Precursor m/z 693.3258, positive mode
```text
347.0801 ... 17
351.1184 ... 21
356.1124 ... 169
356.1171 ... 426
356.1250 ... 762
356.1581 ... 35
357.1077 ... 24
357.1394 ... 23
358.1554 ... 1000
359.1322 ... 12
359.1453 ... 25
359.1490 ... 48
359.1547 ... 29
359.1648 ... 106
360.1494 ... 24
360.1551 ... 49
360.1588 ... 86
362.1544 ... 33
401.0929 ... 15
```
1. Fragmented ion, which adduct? [2M+Na]+
2. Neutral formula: C17H25N3O2S
3. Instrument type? Bruker timsTOF Pro 2
4. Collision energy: stepped 20/40/60 eV
5. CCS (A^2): 257.0
